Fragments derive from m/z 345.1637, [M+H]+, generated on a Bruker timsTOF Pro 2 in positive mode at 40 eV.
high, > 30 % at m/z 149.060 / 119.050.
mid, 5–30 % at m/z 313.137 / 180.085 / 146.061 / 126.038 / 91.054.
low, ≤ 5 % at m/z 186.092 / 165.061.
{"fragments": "313.137 C18H21N2OS+; 180.085 C10H14NS+; 149.060 C9H9O2+; 146.061 C9H8NO+; 126.038 C6H8NS+; 119.050 C8H7O+; 91.054 C7H7+", "diagnostic_ions": "91.054 = benzyl/tropylium", "formula": "C19H24N2O2S", "rdbe": "9", "name": "3-(4,5-dimethyl-1,3-thiazol-2-yl)-1-[2-(methoxymethyl)benzoyl]piperidine", "smiles": "COCc1ccccc1C(=O)N1CCCC(c2nc(C)c(C)s2)C1"}
